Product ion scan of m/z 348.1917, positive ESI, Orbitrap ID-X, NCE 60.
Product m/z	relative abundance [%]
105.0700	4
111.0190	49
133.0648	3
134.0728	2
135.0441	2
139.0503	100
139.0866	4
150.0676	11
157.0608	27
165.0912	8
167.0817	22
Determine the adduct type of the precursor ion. [M+H]+. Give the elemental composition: C18H25N3O4. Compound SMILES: CCOc1nn(CC)cc1C(=O)NCCc1ccc(OC)c(OC)c1.
